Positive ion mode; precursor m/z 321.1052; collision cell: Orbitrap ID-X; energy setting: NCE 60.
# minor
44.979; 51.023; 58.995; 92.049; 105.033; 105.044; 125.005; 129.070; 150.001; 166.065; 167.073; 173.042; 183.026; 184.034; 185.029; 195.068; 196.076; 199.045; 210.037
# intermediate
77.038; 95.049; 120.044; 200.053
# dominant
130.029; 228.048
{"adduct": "[M+H]+", "neutral_mass": "320.0983", "precursor_ion": "C19H17N2OS+", "fragments": "228.048 C13H10NOS+, 200.053 C12H10NS+, 130.029 C8H4NO+, 120.044 C7H6NO+, 77.038 C6H5+", "diagnostic_ions": "105.033 = benzoyl; 77.038 = phenyl", "formula": "C19H16N2OS", "rdbe": "13", "class": "Benzodiazines", "groups": "lactam, aniline nitrogen, benzene ring, thiophene", "smiles": "Cc1ccc(C2Nc3ccccc3C(=O)N2c2ccccc2)s1"}
